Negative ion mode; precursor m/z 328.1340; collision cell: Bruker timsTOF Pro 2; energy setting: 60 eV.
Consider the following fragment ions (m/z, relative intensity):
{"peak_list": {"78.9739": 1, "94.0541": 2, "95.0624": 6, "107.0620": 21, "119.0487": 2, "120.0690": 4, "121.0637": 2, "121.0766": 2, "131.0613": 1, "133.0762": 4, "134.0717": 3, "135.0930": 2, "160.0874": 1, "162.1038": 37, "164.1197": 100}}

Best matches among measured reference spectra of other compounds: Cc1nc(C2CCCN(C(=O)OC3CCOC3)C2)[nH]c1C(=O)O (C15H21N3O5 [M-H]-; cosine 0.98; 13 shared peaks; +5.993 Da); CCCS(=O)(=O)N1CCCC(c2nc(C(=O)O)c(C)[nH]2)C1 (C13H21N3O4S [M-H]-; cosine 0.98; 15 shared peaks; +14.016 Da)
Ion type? [M-H]-
Possible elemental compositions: C14H29ClFNS2 (-0.4 ppm), C14H23N3O4S (+1.1 ppm), C16H25Cl2N3 (-3.9 ppm), C18H15N7 (+7.2 ppm); 48 CHNOPSFCl formulas within 10 ppm
Chemical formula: C14H23N3O4S
Annotated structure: Cc1nc(C2CCCN(S(=O)(=O)CC(C)C)C2)[nH]c1C(=O)O
